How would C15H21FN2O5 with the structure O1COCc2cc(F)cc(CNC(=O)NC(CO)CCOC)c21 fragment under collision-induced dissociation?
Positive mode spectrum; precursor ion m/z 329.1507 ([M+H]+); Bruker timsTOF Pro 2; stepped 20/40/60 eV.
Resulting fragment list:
74.060,52(C3H8NO+) 83.029,101(C5H4F+) 102.092,84(C5H12NO+) 109.046,524(C7H6F+) 120.103,575(C5H14NO2+) 137.041,999(C8H6FO+) 154.067,696(C8H9FNO+) 167.051,78(C9H8FO2+) 267.114,108(C13H16FN2O3+) 281.130,145(C14H18FN2O3+) 299.141,607(C14H20FN2O4+) 329.151,61(C15H22FN2O5+)
